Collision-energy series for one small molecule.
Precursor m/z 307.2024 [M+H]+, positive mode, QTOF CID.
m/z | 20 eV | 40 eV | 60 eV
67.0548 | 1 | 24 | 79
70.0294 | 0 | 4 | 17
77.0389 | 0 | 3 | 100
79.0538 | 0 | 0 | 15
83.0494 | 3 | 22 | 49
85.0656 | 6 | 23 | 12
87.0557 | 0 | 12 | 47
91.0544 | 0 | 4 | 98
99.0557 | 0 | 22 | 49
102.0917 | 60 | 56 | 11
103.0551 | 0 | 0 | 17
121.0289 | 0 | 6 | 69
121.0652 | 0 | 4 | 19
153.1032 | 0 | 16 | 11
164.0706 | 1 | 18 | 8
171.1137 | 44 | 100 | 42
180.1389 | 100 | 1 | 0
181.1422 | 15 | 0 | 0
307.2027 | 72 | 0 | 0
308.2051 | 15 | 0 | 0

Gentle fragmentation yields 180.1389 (C11H18NO+) as the main ion, while stronger fragmentation makes 77.0389 (C6H5+) the main ion.
fragments: 180.1389 C11H18NO+; 171.1137 C8H15N2O2+; 164.0706 C9H10NO2+; 153.1032 C8H13N2O+; 121.0652 C8H9O+; 103.0551 C8H7+; 102.0917 C5H12NO+; 99.0557 C4H7N2O+
formula: C17H26N2O3
smiles: C1(CNC(=O)NCCOc2ccccc2C(C)C)CCOC1
